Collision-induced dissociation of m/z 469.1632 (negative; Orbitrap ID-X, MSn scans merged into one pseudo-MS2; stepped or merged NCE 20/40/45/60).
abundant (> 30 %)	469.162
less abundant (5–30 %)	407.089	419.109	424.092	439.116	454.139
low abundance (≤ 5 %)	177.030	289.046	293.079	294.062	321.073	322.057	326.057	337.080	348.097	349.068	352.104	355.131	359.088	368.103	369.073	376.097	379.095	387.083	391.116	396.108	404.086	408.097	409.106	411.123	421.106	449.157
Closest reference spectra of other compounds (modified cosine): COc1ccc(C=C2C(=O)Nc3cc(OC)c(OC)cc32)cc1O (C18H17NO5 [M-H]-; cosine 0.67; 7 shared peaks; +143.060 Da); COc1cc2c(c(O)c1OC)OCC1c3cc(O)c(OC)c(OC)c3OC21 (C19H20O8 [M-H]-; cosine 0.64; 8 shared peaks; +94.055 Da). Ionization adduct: [M-H]-. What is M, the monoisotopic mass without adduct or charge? 470.1714. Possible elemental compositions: C15H33Cl2FN4O7 (-1.2 ppm), C22H23FN6O5 (-2.0 ppm), C13H30F3N6O5PS (+3.5 ppm), C18H27FN8O2S2 (+4.8 ppm); 152 CHNOPSFCl formulas within 5 ppm. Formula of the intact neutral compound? C22H23FN6O5. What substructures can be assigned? lactam, methoxy, aniline nitrogen, benzene ring, pyridine, pyrimidine, aryl fluoride. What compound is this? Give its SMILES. COc1cc(Nc2ncc(F)c(Nc3ccc4c(n3)NC(=O)C(C)(C)O4)n2)cc(OC)c1OC.
